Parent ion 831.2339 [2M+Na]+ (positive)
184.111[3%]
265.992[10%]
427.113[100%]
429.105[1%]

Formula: C20H24N2O3S2
Groups: sulfone; urea; benzene ring; thiophene
Smiles: CC1CC(NC(=O)N(C)CC2(c3ccccc3)CC2)c2ccsc2S1(=O)=O
Instrument: Bruker timsTOF Pro 2
Collision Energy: 60 eV
Ccs: 271.7
